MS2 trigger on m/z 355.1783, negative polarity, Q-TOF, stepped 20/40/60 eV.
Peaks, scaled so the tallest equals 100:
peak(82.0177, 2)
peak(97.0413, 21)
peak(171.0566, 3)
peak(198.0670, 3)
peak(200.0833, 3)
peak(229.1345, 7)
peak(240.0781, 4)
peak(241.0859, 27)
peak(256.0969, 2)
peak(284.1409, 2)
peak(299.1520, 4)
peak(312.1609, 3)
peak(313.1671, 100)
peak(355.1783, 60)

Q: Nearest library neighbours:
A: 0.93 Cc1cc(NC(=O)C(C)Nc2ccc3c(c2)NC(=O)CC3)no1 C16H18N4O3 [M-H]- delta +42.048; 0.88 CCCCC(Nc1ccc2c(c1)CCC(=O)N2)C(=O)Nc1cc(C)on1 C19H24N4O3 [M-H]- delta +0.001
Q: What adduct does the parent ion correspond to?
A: [M-H]-
Q: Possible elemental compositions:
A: C19H24N4O3 (+2.1 ppm), C15H29FO8 (+2.6 ppm), C17H23F3N4O (+8.9 ppm); 49 CHNOPSFCl formulas within 10 ppm
Q: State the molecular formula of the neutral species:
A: C19H24N4O3
Q: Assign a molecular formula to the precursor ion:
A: C19H23N4O3-
Q: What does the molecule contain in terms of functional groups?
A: amide, lactam, aniline nitrogen, benzene ring
Q: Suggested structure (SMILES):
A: N1C(=O)CCc2ccc(NC(CCCC)C(=O)Nc3cc(C)on3)cc21
